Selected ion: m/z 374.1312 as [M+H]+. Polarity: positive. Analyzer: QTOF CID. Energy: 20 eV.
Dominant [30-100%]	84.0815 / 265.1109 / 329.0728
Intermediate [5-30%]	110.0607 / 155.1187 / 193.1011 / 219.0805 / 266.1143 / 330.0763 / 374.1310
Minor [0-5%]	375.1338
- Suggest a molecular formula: C16H24ClN3O3S
- What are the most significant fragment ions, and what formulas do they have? 329.0728 C14H18ClN2O3S+, 265.1109 C14H18ClN2O+, 155.1187 C8H15N2O+, 110.0607 C6H8NO+, 84.0815 C5H10N+
- What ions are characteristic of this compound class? 84.0815 = tetrahydropyridinium (piperidine type)
- Detected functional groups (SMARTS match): sulfonamide, urea, benzene ring, piperidine, aryl chloride
- Report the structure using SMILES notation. CN(C)S(=O)(=O)C1CCCN(C(=O)NCCc2cccc(Cl)c2)C1
